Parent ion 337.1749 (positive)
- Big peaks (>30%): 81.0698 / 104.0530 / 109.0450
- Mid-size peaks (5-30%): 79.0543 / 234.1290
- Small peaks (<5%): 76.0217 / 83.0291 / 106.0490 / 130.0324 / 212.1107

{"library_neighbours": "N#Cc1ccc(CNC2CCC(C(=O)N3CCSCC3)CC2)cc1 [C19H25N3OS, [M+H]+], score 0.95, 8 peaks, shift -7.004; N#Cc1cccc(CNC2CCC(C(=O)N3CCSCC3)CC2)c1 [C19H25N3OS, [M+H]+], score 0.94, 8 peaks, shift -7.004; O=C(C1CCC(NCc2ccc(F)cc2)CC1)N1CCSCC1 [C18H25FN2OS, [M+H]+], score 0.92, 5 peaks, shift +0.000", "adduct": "[M+H]+", "formula": "C18H25FN2OS", "fragments": "234.1290 C14H17FNO+, 212.1107 C11H18NOS+, 130.0324 C5H8NOS+, 109.0450 C7H6F+, 104.0530 C4H10NS+, 81.0698 C6H9+, 79.0543 C6H7+, 76.0217 C2H6NS+", "diagnostic_ions": "109.0450 = fluorobenzyl", "groups": "amide, secondary amine, thioether, benzene ring, aryl fluoride", "smiles": "O=C(C1CCC(NCc2cccc(F)c2)CC1)N1CCSCC1", "instrument": "Bruker timsTOF Pro 2", "collision_energy": "40 eV", "ccs": "182.1"}
